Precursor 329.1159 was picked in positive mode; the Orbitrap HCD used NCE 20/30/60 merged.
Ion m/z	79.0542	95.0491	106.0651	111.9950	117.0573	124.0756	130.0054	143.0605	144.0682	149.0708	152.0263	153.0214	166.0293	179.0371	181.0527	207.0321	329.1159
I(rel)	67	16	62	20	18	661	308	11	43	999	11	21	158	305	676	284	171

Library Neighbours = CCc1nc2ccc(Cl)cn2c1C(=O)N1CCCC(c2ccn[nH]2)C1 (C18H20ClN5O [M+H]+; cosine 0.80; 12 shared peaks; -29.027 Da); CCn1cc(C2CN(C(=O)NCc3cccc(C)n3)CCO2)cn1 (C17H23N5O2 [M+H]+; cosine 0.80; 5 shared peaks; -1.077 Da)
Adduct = [M+H]+
Neutral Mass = 328.1091
Formula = C17H17ClN4O
Rdbe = 11
Smiles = CCc1nc2ccc(Cl)cn2c1C(=O)NCc1cc(C)ccn1
